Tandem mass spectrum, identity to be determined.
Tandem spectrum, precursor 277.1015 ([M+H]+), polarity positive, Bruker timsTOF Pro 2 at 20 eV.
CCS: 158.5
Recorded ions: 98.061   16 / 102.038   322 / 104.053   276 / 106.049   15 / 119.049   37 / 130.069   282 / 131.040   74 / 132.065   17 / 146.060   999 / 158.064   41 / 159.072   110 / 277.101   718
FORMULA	C14H16N2O2S
SMILES	CC(Oc1ccccc1C#N)C(=O)N1CCSCC1
